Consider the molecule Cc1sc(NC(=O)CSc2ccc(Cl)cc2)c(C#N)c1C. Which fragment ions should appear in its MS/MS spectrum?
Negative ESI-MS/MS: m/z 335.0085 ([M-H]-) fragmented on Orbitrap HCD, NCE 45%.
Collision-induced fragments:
"M/Z","relative abundance","ion"
"335.010","4","C15H12ClN2OS2-"
"261.027","7",""
"182.968","6","C8H4ClOS-"
"167.995","14","C7H6NS2-"
"156.989","29","C7H6ClS-"
"151.034","12","C7H7N2S-"
"150.026","19","C7H6N2S-"
"149.018","4","C7H5N2S-"
"142.973","100","C6H4ClS-"
"136.023","8","C7H6NS-"
"124.023","67","C6H6NS-"
